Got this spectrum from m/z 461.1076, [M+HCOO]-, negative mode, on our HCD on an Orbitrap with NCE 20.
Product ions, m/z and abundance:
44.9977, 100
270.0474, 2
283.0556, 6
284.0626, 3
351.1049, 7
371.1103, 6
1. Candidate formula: C20H15F3N4O3
2. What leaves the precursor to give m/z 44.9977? C20H15F3N4O3
3. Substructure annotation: carboxylic acid, primary amine, benzene ring, pyridine, piperidine, pyrrolidine, aryl fluoride
4. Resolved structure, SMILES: NC1C2CN(c3nc4c(cc3F)c(=O)c(C(=O)O)cn4-c3ccc(F)cc3F)CC12
5. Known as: Trovafloxacin
